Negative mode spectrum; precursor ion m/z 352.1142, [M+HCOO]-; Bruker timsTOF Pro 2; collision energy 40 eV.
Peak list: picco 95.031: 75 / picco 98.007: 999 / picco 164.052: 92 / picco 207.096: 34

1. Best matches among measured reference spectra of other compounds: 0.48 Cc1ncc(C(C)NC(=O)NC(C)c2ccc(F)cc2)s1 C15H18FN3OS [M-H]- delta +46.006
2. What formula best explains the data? C15H18FN3OS
3. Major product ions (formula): 164.052 C9H7FNO-, 98.007 C4H4NS-, 95.031 C6H4F-
4. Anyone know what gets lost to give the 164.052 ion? C7H12N2O2S
5. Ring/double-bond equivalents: 8
6. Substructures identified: urea, benzene ring, thiazole, aryl fluoride
7. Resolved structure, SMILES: Cc1csc(C(C)NC(=O)NC(C)c2ccc(F)cc2)n1
